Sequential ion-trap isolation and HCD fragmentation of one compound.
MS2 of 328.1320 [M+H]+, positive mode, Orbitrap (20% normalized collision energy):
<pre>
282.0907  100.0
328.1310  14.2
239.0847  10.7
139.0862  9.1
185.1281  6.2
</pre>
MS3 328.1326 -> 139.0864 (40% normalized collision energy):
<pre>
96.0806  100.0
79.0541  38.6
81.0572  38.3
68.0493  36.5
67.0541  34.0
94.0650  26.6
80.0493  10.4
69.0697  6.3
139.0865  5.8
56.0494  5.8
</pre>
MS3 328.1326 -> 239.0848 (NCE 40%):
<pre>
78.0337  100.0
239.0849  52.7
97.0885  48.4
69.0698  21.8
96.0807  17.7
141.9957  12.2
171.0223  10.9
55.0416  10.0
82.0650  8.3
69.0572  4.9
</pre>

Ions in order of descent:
C14H22N3O4S+ -(C7H11NO3S)-> C7H11N2O+
C14H22N3O4S+ -(C3H7NO2)-> C11H15N2O2S+
formula: C14H21N3O4S
smiles: CCOC(=O)NCC1CCN(S(=O)(=O)c2cccnc2)CC1
